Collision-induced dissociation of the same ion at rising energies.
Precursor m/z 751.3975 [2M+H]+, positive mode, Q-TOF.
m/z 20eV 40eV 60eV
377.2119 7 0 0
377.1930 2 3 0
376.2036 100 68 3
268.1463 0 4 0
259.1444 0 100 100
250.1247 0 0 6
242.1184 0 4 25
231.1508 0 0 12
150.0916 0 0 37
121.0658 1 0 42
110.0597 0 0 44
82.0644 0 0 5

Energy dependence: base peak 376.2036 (C23H26N3O2+) at low CE -> 259.1444 (C15H19N2O2+) at high CE.
1. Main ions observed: 376.2036 C23H26N3O2+, 259.1444 C15H19N2O2+, 242.1184 C15H16NO2+, 231.1508 C14H19N2O+, 150.0916 C9H12NO+, 121.0658 C8H9O+, 110.0597 C6H8NO+
2. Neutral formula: C23H25N3O2
3. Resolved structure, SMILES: C12(C(=O)NCC(c3ccc(OC)cc3)c3c[nH]c4ccccc34)CC(CN1)C2
